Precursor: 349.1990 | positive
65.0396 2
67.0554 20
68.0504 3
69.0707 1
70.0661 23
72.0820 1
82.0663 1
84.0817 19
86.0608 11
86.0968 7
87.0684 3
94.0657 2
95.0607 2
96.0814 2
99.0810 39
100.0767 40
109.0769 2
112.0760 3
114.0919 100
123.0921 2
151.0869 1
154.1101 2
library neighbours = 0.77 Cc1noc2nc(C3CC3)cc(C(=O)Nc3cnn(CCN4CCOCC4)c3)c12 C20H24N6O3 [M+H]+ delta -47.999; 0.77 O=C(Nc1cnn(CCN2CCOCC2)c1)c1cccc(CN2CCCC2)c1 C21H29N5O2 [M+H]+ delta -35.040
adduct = [M+H]+
candidate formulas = C15H28F4O4 (-1.9 ppm), C16H24N6O3 (+2.1 ppm), C14H23F3N6O (+9.1 ppm); 37 CHNOPSFCl formulas within 10 ppm
formula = C16H24N6O3
diagnostic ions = 100.0767 = methylene-morpholinium
smiles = COC1(c2noc(-c3cn(CCN4CCOCC4)nn3)n2)CCCC1
instrument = Bruker timsTOF Pro 2
collision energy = 60 eV
ccs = 198.4
